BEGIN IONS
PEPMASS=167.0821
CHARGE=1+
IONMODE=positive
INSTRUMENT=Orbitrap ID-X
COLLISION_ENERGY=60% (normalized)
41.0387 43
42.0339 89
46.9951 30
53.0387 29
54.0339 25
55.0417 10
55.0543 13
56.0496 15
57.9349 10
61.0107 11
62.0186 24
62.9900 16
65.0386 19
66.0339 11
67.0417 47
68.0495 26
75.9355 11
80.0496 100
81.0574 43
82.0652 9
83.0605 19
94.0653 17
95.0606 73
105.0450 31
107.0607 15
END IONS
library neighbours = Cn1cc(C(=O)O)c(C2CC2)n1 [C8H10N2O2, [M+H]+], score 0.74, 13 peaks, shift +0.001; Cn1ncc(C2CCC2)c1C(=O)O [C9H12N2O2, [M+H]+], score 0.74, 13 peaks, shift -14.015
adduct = [M+H]+
formula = C8H10N2O2
fragments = 107.0607 C6H7N2+; 105.0450 C6H5N2+; 95.0606 C5H7N2+; 83.0605 C4H7N2+; 66.0339 C4H4N+; 41.0387 C3H5+
groups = carboxylic acid; pyrazole
smiles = Cn1ncc(C2CC2)c1C(=O)O
